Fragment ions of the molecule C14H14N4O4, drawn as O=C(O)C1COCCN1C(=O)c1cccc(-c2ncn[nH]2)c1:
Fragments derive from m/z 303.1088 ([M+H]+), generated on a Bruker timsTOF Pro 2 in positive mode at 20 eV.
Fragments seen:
mass:86.061 rel:4
mass:144.056 rel:3
mass:172.051 rel:100
mass:190.061 rel:7
mass:257.104 rel:8
mass:303.109 rel:12
